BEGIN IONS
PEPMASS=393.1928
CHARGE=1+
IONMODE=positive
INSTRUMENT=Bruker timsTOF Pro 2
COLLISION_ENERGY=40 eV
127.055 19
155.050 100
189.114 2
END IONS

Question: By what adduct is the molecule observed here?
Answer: [M+H]+
Question: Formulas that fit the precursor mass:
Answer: C15H24N10OS (0.0 ppm), C22H24N4O3 (+1.7 ppm), C18H29FO8 (+2.2 ppm), C12H22F2N10O3 (+2.8 ppm); 94 CHNOPSFCl formulas within 10 ppm
Question: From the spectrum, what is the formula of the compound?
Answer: C22H24N4O3
Question: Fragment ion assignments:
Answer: 155.050 C11H7O+; 127.055 C10H7+
Question: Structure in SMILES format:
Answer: COCC(=O)Nc1c[nH]nc1C1CCCN(C(=O)c2ccc3ccccc3c2)C1
